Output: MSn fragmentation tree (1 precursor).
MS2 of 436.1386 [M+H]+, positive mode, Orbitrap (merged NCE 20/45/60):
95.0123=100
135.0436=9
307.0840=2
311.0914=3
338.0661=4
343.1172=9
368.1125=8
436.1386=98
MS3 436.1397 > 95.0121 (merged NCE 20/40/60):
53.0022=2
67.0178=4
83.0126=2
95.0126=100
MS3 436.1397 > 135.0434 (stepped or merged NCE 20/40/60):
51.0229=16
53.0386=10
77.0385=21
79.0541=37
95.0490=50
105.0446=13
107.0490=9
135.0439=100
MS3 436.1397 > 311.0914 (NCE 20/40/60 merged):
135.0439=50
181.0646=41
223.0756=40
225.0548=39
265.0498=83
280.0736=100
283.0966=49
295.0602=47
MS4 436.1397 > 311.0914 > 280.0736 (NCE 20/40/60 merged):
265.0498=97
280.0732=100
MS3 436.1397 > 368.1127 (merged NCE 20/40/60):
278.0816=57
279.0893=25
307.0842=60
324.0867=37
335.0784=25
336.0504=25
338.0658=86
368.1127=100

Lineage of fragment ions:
C24H22NO7+ -(C19H19NO5)-> C5H3O2+
C24H22NO7+ -(C16H15NO5)-> C8H7O2+
C24H22NO7+ -(C6H7NO2)-> C18H15O5+ -(CH3O)-> C17H12O4+
C24H22NO7+ -(C4H4O)-> C20H18NO6+
{"formula": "C24H21NO7", "smiles": "COc1cc(-c2c(NC(=O)c3ccco3)oc3c(C)cccc3c2=O)cc(OC)c1OC"}
